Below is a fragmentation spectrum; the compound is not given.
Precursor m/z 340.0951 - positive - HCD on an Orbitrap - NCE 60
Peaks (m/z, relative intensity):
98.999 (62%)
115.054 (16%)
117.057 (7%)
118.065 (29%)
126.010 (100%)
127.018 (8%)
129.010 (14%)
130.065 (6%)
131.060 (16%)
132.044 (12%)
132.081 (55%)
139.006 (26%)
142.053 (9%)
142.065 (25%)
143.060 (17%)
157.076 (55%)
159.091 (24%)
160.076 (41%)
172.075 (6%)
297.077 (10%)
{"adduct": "[M+H]+", "formula": "C17H14ClN5O", "smiles": "CC1Cc2ccccc2N1C(=O)c1nnn(-c2ccc(Cl)cc2)n1"}
